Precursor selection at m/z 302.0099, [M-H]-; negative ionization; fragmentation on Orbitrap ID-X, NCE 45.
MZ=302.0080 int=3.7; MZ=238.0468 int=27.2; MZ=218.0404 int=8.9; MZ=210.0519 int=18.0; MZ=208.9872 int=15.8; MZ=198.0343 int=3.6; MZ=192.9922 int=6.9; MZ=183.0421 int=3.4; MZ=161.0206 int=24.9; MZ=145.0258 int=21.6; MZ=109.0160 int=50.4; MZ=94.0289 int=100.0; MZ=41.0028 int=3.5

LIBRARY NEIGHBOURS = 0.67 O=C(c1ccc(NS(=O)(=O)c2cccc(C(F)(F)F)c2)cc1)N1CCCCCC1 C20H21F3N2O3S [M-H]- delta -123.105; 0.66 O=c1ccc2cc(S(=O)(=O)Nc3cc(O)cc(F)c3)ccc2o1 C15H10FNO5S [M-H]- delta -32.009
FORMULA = C12H8F3NO3S
FRAGMENTS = 145.0258 C7H4F3-, 94.0289 C5H4NO-
NAME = 6-{[3-(trifluoromethyl)phenyl]sulfonyl}-3-pyridinol
SMILES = FC(F)(F)c1cccc(S(=O)(=O)c2ccc(O)cn2)c1
